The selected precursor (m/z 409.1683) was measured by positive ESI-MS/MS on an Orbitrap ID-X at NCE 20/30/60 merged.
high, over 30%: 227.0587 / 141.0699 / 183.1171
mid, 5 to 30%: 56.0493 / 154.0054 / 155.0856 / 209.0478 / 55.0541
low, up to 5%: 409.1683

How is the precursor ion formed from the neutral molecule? [M+H]+. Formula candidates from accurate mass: C24H25ClN2O2 (+1.4 ppm), C13H23F2N8O3P (+2.8 ppm), C15H24N10S2 (-4.1 ppm), C18H20N10S (+4.2 ppm); 75 CHNOPSFCl formulas within 5 ppm. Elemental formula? C24H25ClN2O2. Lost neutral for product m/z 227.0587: C14H14. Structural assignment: c1(Cl)cccc(OCC(O)CNC(C)(C)Cc2ccc3ccccc3c2)c1C#N.
